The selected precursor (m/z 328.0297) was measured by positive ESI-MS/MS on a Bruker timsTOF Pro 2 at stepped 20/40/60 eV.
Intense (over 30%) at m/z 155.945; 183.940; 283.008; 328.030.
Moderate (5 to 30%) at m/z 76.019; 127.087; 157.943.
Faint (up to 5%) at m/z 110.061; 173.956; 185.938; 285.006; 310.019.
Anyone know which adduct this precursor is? [M+H]+. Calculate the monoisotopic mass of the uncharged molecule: 327.0219. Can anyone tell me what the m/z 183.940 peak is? C6H3BrNO+. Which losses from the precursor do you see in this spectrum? CH3NO (formamide (or NH3 + CO)) to 283.008. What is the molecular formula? C12H14BrN3O3. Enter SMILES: C1CN(C(=O)c2ncccc2Br)CC(O)(C(N)=O)C1. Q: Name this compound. 1-(3-bromopyridine-2-carbonyl)-3-hydroxypiperidine-3-carboxamide.
